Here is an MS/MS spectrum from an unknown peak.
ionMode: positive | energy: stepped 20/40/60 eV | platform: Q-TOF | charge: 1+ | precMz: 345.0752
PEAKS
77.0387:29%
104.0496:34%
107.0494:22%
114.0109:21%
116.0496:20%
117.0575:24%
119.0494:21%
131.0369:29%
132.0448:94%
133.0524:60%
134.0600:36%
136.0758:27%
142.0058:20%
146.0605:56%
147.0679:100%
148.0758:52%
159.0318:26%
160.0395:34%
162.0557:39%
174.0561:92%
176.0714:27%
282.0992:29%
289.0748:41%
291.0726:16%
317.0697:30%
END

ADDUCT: [M+H]+
NEUTRAL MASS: 344.0676
PRECURSOR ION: C16H14ClN4O3+
FRAGMENTS: 142.0058 C6H5ClNO+; 114.0109 C5H5ClN+; 107.0494 C7H7O+; 77.0387 C6H5+
DIAGNOSTIC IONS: 77.0387 = phenyl
FORMULA: C16H13ClN4O3
RDBE: 12
GROUPS: amide; phenol; methoxy; benzene ring; aryl chloride
SMILES: COc1cccc(-n2cc(C(=O)Nc3cccc(Cl)c3O)nn2)c1
NAME: N-(3-chloro-2-hydroxyphenyl)-1-(3-methoxyphenyl)-1H-1,2,3-triazole-4-carboxamide
